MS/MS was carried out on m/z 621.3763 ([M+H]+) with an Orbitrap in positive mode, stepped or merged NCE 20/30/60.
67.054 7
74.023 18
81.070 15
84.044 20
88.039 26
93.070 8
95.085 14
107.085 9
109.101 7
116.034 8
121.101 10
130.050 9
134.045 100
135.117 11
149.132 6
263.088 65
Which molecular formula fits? C33H52N2O9. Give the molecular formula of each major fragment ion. 263.088 C9H15N2O7+, 135.117 C10H15+, 134.045 C4H8NO4+, 95.085 C7H11+, 88.039 C3H6NO2+, 84.044 C4H6NO+, 81.070 C6H9+, 74.023 C2H4NO2+. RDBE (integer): 9. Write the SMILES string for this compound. CC(CCC(=O)O)C1CCC2C3CCC4CC(OC(=O)C(CC(=O)O)NC(=O)CCC(N)C(=O)O)CCC4(C)C3CCC12C. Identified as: GSTO-IN-2.
